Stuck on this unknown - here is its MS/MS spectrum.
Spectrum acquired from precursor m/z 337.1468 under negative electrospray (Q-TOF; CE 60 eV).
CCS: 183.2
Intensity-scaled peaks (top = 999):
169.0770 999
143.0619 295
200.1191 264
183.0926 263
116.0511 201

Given [M-H]-, one obtains M = 337.1468 + 1.0073 = 338.1541 Da.
formula_candidates=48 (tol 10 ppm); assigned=C19H19FN4O; error=-0.6 ppm; rdbe=12
Proposed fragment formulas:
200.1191 C12H14N3-, loss of C7H4FNO
183.0926 C12H11N2-, loss of C7H7FN2O
169.0770 C11H9N2-, loss of C8H9FN2O
143.0619 C9H7N2-, loss of C10H11FN2O
In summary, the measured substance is CCC(NC(=O)Nc1ccc(F)cc1)c1nc(-c2ccccc2)c[nH]1, of composition C19H19FN4O.
